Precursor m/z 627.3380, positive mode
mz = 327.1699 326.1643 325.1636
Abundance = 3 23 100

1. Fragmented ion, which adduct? [2M+Na]+
2. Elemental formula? C16H22N4O2
3. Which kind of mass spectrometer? Bruker timsTOF Pro 2
4. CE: 20 eV
5. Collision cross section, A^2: 245.0
